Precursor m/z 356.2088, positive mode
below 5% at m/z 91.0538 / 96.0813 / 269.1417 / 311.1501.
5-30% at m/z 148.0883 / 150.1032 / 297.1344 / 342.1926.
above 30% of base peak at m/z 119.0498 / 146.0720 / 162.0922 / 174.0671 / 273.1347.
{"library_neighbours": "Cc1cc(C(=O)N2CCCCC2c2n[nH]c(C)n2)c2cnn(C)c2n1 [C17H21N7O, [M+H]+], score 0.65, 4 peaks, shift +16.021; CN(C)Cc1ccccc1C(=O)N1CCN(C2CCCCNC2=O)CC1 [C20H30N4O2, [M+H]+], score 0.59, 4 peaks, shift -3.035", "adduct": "[M+H]+", "neutral_mass": "355.2008", "formula": "C19H25N5O2", "smiles": "CN(C)Cc1ccccc1C(=O)NC1CCCN(c2ccn(C)n2)C1=O", "instrument": "Bruker timsTOF Pro 2", "collision_energy": "40 eV", "ccs": "183.1"}
